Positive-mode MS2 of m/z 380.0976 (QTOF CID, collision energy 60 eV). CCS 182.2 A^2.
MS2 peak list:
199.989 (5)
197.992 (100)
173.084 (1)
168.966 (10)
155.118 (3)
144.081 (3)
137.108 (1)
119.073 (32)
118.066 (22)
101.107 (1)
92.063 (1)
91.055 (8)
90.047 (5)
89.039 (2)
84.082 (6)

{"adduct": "[M+H]+", "formula": "C17H22BrN3O2", "smiles": "Cc1cc(N2CC(C(=O)N3CCC(CN)C3)CC2=O)ccc1Br", "name": "4-[3-(aminomethyl)pyrrolidine-1-carbonyl]-1-(4-bromo-3-methylphenyl)pyrrolidin-2-one"}
